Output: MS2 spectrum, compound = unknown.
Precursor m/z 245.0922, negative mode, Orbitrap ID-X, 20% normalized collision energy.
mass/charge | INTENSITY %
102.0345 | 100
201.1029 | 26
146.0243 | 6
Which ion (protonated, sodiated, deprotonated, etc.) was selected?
[M-H]-
MolecularFormula:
C13H14N2O3
2D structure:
c1(=O)c2ccccc2c(C(=O)O)nn1CC(C)C
